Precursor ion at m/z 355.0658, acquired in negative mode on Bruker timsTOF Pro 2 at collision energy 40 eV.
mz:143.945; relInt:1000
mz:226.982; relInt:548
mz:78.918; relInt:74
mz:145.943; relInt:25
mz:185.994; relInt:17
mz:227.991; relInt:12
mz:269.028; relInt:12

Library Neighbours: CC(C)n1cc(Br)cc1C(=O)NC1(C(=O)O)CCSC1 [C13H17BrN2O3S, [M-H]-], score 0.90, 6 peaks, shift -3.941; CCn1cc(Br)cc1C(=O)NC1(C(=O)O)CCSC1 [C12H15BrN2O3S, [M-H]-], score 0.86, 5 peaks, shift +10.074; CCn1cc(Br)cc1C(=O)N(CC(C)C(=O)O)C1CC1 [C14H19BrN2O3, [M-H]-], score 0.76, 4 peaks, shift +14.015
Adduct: [M-H]-
Formula: C15H21BrN2O3
Fragments: 226.982 C8H8BrN2O-, 143.945 C4H3BrN-, 78.918 Br-
Name: 3-{1-[4-bromo-1-(propan-2-yl)-1H-pyrrol-2-yl]-N-cyclopropylformamido}-2-methylpropanoic acid
Smiles: Brc1cc(C(=O)N(CC(C)C(=O)O)C2CC2)n(C(C)C)c1
